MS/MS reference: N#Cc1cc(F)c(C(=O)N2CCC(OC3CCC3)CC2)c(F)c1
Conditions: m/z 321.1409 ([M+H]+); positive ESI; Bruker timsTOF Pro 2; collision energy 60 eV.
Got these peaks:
+++ (30-100%):
166.011 [C8H2F2NO+]
++ (5-30%):
88.019, 138.016 [C7H2F2N+], 166.022 [C9H4F2O+]
+ (0-5%):
111.005 [C6HF2+]
